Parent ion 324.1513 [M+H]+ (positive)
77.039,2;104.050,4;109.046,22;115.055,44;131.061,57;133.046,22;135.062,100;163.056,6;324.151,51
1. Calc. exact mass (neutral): 323.1434
2. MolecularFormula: C19H18FN3O
3. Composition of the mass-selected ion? C19H19FN3O+
4. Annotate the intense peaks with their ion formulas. 163.056 C10H8FO+, 135.062 C9H8F+, 133.046 C9H6F+, 109.046 C7H6F+
5. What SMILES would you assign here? c1cc(C2(C(=O)N(C)Cc3nc4ccccc4[nH]3)CC2)ccc1F
6. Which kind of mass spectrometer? Bruker timsTOF Pro 2
7. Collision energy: 20/40/60 eV combined
8. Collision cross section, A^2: 178.5
